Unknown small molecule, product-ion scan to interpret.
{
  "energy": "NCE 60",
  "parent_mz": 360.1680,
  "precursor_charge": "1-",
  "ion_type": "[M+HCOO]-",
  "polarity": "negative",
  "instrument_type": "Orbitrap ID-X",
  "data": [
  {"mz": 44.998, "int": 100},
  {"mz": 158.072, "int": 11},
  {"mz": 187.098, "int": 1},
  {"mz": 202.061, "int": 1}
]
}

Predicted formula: C16H21N5O2. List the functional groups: urea; pyridine; pyrazole. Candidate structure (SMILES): Cn1nccc1-c1ccc(CNC(=O)NC2CCOCC2)cn1.
